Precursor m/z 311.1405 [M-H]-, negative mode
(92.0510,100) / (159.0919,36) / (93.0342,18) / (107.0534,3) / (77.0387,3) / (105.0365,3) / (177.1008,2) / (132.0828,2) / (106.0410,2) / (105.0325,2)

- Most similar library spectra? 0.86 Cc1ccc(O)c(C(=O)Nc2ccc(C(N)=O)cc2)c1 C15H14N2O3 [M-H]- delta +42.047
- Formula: C18H20N2O3
- Fragmentation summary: 93.0342 C6H5O-
- Degrees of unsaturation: 10
- Structure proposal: NC(=O)CCCNC(=O)C(Oc1ccccc1)c1ccccc1
- MS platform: Bruker timsTOF Pro 2
- Collision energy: 40 eV
- CCS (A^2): 177.0
